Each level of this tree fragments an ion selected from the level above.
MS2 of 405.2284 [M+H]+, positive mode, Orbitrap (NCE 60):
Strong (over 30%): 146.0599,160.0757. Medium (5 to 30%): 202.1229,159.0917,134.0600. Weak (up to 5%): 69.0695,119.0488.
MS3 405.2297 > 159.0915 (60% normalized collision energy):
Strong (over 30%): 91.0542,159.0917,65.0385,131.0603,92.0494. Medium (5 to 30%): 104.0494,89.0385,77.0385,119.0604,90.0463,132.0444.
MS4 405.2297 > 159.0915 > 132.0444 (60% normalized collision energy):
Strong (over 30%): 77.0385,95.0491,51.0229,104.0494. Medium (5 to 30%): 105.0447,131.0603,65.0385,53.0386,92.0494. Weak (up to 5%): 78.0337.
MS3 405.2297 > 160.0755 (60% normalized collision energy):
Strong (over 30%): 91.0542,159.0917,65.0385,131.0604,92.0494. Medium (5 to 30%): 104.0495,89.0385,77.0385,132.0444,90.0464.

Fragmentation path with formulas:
C24H29N4O2+ -(C14H18N2O2)-> C10H11N2+
C24H29N4O2+ -(C14H19N3O)-> C10H10NO+
From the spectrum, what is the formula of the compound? C24H28N4O2
Elucidated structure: O=C1c2ccccc2CN1C(CC(C)C)C(=O)NCCCc1nc2ccccc2[nH]1
